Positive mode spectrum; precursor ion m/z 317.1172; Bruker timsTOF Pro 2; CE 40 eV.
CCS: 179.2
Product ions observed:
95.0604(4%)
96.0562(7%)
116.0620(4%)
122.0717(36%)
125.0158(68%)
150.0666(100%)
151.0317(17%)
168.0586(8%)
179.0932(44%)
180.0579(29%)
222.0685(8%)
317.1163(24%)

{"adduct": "[M+H]+", "formula": "C16H17ClN4O", "smiles": "O=C(C1CCc2nncn2C1)N1CC(c2cccc(Cl)c2)C1"}
